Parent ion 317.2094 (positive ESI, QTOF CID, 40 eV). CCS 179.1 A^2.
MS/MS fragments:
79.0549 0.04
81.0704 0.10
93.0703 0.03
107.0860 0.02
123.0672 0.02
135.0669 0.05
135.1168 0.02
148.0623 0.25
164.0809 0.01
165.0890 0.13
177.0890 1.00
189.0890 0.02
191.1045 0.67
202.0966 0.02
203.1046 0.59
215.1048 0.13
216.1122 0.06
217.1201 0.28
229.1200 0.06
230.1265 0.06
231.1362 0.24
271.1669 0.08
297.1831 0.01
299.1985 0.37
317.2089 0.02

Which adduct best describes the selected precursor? [M+H]+
Predicted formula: C16H24N6O
Structure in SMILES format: C1CCCC1C1CN(c2nc(N)c3cnn(C)c3n2)CCC1O
